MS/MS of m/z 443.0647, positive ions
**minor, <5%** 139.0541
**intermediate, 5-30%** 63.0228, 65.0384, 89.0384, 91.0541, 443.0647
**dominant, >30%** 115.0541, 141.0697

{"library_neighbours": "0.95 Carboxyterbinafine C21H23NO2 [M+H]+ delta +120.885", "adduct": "[M+H]+", "formula": "C22H19ClN2O2S2", "fragments": "141.0697 C11H9+, 91.0541 C7H7+", "smiles": "O=S1(=O)CC2N=C(SCc3cccc4ccccc34)N(c3ccc(Cl)cc3)C2C1", "instrument": "Orbitrap ID-X, MSn scans merged into one pseudo-MS2", "collision_energy": "merged NCE 20/30/40/60"}
